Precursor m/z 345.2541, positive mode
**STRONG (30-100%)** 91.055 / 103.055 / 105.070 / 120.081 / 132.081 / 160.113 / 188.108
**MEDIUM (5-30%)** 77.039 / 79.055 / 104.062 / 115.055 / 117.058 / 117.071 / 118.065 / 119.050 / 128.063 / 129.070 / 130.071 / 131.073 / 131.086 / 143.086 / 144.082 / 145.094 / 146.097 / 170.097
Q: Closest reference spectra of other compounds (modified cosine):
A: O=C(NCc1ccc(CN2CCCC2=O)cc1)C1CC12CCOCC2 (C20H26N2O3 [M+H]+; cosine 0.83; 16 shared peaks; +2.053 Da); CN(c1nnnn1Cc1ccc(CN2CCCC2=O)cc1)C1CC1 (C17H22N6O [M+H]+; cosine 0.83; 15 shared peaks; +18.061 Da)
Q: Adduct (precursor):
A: [M+H]+
Q: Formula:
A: C21H32N2O2
Q: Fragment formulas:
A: 188.108 C12H14NO+, 132.081 C9H10N+, 105.070 C8H9+
Q: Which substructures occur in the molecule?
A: lactam, secondary amine, benzene ring
Q: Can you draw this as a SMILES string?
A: CC1(C)CC(NCc2ccc(CN3CCCC3=O)cc2)CC(C)(C)O1
Q: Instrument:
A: Bruker timsTOF Pro 2
Q: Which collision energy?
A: 60 eV
Q: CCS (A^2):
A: 193.2
